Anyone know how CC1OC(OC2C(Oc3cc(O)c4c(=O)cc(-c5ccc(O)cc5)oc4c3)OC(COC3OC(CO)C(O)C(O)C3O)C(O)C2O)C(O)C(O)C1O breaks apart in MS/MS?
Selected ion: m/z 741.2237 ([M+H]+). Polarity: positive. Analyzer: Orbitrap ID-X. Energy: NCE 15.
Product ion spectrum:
(85.0280, 2%);(129.0541, 4%);(147.0647, 3%);(271.0598, 100%);(433.1123, 6%);(579.1695, 28%);(741.2201, 7%)
